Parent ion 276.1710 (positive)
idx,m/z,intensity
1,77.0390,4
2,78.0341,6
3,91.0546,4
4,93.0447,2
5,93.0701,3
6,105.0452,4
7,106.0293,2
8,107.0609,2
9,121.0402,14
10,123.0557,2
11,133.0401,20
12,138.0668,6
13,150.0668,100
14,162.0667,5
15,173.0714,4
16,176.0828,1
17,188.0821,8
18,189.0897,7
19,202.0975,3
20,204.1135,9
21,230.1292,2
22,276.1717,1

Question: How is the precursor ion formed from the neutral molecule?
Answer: [M+H]+
Question: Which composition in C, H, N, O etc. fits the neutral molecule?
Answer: C15H21N3O2
Question: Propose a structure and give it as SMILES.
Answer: CCOC1CC2(CCN(c3ccc(C(N)=O)cn3)C2)C1
Question: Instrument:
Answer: Bruker timsTOF Pro 2
Question: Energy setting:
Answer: 40 eV
Question: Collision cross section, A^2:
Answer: 171.3
